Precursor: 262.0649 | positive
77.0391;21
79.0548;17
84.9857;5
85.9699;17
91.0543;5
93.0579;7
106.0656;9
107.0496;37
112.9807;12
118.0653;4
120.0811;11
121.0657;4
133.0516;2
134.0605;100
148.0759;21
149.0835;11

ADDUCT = [M+H]+
FORMULA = C12H11N3O2S
DIAGNOSTIC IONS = 77.0391 = phenyl
GROUPS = amide, benzene ring
SMILES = Cc1ccc2c(c1)OCCN2C(=O)c1cnsn1
INSTRUMENT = Bruker timsTOF Pro 2
COLLISION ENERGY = 60 eV
CCS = 152.2
